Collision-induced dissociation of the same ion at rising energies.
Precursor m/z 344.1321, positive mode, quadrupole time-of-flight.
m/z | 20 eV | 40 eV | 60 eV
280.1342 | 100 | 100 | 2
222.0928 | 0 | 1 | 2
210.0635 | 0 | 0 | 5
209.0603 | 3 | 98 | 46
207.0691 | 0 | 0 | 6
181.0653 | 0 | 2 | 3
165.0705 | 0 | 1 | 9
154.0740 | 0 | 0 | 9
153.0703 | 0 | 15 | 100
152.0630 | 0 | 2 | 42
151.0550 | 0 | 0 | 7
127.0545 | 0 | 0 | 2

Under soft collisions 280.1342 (C18H18NO2+) leads; under hard collisions 153.0703 (C12H9+) leads.
ADDUCT: [M+H]+
FRAGMENTS: 280.1342 C18H18NO2+, 209.0603 C14H9O2+, 153.0703 C12H9+, 152.0630 C12H8+
FORMULA: C19H21NO3S
SMILES: c1ccc2ccc3c(C)c(C(=O)N(C)C(C)CS(C)=O)oc3c2c1
NAME: N-(1-methanesulfinylpropan-2-yl)-N,3-dimethylnaphtho[1,2-b]furan-2-carboxamide
